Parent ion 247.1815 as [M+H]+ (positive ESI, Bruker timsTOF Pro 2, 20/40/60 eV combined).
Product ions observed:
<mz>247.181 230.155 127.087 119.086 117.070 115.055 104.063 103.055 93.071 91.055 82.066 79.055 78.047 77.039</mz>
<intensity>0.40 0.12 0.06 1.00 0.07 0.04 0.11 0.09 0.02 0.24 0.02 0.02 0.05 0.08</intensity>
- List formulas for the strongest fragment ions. 230.155 C15H20NO+; 119.086 C9H11+; 104.063 C8H8+; 103.055 C8H7+; 91.055 C7H7+
- Annotation, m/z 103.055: C8H7+
- Do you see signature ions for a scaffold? 91.055 = benzyl/tropylium; 77.039 = phenyl
- So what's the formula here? C15H22N2O
- RDBE: 6
- Anyone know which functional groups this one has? amide, tertiary amine, benzene ring, pyrrolidine
- Structure, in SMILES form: CCc1cccc(CN2CC(C)C(C(N)=O)C2)c1
